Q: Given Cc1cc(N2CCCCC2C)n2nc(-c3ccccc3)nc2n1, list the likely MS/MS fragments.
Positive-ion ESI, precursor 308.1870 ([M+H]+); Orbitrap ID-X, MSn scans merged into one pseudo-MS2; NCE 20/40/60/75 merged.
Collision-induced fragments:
major (over 30%): m/z 308.1871 [C18H22N5+]
moderate (5 to 30%): m/z 55.0541 [C4H7+] / 67.0290 / 108.0555 / 144.0556 / 185.0822 [C10H9N4+] / 226.1088 [C12H12N5+] / 238.1088 [C13H12N5+]
minor (up to 5%): m/z 83.0603 / 119.0603 / 184.0870 / 209.0824 [C12H9N4+] / 224.0934 [C12H10N5+]
